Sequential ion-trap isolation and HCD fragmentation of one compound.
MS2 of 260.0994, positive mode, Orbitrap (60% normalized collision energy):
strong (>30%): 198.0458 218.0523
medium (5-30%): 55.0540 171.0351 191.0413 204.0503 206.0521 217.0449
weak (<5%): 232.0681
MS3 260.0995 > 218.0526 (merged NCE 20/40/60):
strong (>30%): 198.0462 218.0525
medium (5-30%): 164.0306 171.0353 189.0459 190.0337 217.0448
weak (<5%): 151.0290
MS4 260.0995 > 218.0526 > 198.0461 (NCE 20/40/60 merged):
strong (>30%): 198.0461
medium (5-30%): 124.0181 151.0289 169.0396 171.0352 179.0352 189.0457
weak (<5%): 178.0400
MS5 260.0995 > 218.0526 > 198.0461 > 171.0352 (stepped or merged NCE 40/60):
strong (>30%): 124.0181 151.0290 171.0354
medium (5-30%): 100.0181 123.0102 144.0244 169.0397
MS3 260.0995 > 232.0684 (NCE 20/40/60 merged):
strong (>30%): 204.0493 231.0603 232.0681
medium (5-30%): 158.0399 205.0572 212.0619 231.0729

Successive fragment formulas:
C14H12F2N3+ -(C3H6)-> C11H6F2N3+ -(FH)-> C11H5FN3+ -(CHN)-> C10H4FN2+
C14H12F2N3+ -(C2H4)-> C12H8F2N3+
Determine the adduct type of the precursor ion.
[M+H]+
Best-fit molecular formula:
C14H11F2N3
SMILES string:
c1(F)cc(F)cc2c(N3CCCC3)c(C#N)cnc12
Which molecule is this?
6,8-difluoro-4-(pyrrolidin-1-yl)quinoline-3-carbonitrile
